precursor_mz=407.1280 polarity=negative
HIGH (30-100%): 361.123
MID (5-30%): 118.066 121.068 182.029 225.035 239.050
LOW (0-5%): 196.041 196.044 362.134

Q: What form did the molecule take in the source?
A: [M+HCOO]-
Q: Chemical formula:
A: C18H22N2O4S
Q: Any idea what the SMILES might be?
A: COc1cc(CC(=O)NC(C)c2cccc(S(N)(=O)=O)c2)ccc1C
Q: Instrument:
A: Bruker timsTOF Pro 2
Q: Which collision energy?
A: stepped 20/40/60 eV
Q: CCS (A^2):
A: 190.7
